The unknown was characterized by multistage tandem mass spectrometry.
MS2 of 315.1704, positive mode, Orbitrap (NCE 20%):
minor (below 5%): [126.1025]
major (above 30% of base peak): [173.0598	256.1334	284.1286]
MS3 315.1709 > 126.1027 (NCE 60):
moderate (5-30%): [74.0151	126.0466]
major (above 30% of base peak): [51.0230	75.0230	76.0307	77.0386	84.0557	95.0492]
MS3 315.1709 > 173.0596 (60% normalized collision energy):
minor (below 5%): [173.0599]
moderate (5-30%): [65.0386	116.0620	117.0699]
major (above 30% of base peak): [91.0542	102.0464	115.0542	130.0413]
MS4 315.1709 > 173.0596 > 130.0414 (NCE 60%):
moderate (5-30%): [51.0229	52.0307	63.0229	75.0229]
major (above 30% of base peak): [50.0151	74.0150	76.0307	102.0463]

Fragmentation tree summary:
C18H23N2O3+ -(C7H14N2O)-> C11H9O2+ -(C2H3O)-> C9H6O+
1. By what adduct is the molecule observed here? [M+H]+
2. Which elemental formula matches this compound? C18H22N2O3
3. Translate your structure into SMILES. CCc1ccc2occ(C(=O)N3CCCCC3C(=O)NC)c2c1
